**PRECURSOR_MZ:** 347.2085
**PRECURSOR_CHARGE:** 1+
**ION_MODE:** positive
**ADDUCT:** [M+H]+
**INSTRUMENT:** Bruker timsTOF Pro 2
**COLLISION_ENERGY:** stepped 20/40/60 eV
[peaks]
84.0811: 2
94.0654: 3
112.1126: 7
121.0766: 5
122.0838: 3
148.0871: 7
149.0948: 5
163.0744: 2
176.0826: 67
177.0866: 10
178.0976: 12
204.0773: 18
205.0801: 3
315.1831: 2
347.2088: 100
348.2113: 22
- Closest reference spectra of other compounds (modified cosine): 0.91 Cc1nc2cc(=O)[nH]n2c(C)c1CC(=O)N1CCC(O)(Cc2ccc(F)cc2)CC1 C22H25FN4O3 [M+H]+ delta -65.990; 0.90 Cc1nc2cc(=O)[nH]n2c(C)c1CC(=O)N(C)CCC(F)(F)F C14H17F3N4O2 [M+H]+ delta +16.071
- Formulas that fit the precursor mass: C18H26N4O3 (+2.1 ppm), C16H31N2O4P (-2.7 ppm), C14H22N10O (+9.9 ppm); 28 CHNOPSFCl formulas within 10 ppm
- State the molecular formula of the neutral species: C18H26N4O3
- Major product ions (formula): 204.0773 C10H10N3O2+; 178.0976 C9H12N3O+; 176.0826 C9H10N3O+
- Substructure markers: 84.0811 = tetrahydropyridinium (piperidine type)
- Suggested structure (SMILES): COC1CCN(C(=O)Cc2c(C)nc3cc(=O)[nH]n3c2C)CC1(C)C
